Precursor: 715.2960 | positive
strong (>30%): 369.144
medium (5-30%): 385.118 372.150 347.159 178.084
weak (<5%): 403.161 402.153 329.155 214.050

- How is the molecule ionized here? [2M+Na]+
- Deduce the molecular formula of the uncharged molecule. C18H22N2O5
- Top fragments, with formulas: 178.084 C8H13NNaO2+
- Groups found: carboxylic acid, amide, nitrile, benzene ring
- Output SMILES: CC(Oc1ccccc1C#N)C(=O)N(CCC(=O)O)CC1CCCO1
- Which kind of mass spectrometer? Bruker timsTOF Pro 2
- Which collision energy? 40 eV
- Collision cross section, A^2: 256.6
